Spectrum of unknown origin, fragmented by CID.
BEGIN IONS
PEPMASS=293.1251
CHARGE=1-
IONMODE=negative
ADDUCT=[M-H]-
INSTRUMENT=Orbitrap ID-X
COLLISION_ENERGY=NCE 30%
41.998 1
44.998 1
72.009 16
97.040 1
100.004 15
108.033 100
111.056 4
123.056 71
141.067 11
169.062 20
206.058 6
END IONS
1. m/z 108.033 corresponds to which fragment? C5H4N2O-
2. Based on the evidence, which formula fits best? C13H18N4O4
3. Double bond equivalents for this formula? 7
4. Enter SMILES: COc1ccc(NC(=O)NCC(=O)N2CCOCC2)cn1
